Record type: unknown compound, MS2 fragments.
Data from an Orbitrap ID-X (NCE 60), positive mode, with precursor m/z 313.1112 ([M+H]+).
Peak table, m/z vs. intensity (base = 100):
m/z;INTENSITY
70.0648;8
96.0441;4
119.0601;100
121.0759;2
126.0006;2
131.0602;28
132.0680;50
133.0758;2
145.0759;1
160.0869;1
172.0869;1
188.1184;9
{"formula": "C16H16N4OS", "smiles": "n12ccccc1ncc2CN(C(=O)Nc1cccs1)C1CC1"}
